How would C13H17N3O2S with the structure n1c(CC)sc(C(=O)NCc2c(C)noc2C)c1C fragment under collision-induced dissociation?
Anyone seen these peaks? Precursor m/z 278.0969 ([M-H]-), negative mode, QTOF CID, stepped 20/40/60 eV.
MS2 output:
Major (30-100%): 70.9972 126.0382. Moderate (5-30%): 123.0560 169.0439 278.0973. Minor (0-5%): 96.0454.
